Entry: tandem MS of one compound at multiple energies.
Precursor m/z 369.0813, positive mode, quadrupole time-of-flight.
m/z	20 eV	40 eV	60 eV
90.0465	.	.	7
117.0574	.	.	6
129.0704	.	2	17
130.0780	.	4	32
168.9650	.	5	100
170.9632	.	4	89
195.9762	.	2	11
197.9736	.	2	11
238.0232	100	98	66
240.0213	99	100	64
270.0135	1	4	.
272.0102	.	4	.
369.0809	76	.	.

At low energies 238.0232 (C11H13BrN+) dominates the spectrum; 168.9650 (C7H6Br+) does so at high energies.
Adduct: [M+H]+
Fragments: 238.0232 C11H13BrN+, 195.9762 C8H7BrN+, 168.9650 C7H6Br+
Formula: C16H21BrN2O3
Smiles: CC(C(=O)O)N(C)C(=O)C(c1cccc(Br)c1)N1CCCC1
Name: 2-[2-(3-bromophenyl)-N-methyl-2-(pyrrolidin-1-yl)acetamido]propanoic acid
